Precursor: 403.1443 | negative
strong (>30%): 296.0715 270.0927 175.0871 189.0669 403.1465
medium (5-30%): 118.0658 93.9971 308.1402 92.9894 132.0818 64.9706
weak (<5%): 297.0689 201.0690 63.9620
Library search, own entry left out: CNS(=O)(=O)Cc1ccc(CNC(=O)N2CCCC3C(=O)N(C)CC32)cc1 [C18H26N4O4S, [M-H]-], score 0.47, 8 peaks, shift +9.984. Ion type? [M-H]-. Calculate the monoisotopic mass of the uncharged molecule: 404.1518. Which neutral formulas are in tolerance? C19H24N4O4S (-0.6 ppm), C20H25FN4S2 (+2.7 ppm), C11H22F6N4O5 (+5.3 ppm), C17H26F5O3P (-5.9 ppm); 148 CHNOPSFCl formulas within 10 ppm. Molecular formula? C19H24N4O4S. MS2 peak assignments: 296.0715 C12H14N3O4S-; 189.0669 C10H9N2O2-; 175.0871 C10H11N2O-; 118.0658 C8H8N-; 93.9971 CH4NO2S-. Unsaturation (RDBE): 10. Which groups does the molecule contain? amide; sulfonamide; urea; benzene ring. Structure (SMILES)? CNS(=O)(=O)Cc1ccc(CNC(=O)CNC(=O)NCc2ccccc2)cc1. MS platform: Bruker timsTOF Pro 2. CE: 20/40/60 eV combined. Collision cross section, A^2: 186.7.
